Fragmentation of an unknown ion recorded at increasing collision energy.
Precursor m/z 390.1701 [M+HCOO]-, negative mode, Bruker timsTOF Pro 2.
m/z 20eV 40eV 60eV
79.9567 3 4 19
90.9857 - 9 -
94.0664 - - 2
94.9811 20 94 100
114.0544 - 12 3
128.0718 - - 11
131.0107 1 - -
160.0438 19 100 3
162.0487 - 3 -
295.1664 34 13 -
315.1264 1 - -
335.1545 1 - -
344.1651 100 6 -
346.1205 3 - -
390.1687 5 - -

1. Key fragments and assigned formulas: 344.1651 C15H26N3O4S-, 160.0438 C6H10NO2S-, 79.9567 O3S-
2. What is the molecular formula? C15H27N3O4S
3. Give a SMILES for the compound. CC(C)(CNC(=O)N1CC2CCS(=O)(=O)C2C1)N1CCOCC1
